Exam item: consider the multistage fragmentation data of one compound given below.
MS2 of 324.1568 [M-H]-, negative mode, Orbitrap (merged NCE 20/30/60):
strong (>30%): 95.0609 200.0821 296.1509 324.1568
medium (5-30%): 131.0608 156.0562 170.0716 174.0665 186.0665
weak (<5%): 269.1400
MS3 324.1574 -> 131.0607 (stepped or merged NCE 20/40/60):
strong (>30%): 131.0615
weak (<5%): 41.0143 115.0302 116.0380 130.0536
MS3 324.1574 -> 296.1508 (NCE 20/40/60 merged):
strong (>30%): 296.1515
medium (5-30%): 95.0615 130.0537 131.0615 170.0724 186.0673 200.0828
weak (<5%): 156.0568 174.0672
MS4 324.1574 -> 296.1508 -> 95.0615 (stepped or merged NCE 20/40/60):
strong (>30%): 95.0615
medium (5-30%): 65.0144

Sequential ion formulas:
C16H18N7O- -(N2)-> C16H18N5O- -(C11H11N3O)-> C5H7N2-
Which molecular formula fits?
C16H19N7O
Which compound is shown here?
EiM08-40251
Any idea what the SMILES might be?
Cc1cc(C)n(CCNC(=O)c2ccc(C)c(-n3cnnn3)c2)n1
